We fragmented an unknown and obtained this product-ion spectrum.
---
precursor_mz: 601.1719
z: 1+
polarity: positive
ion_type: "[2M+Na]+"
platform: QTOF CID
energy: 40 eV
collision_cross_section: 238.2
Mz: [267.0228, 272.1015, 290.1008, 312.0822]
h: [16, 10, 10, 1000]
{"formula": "C11H19N3O2S2", "groups": "alcohol, thioether", "smiles": "CCNc1nnc(SCC(O)CC2(O)CCC2)s1"}
